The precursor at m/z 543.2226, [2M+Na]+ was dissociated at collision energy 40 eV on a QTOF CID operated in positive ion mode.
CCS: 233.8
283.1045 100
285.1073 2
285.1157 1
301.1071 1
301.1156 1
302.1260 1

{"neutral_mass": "260.1161", "formula": "C14H16N2O3"}
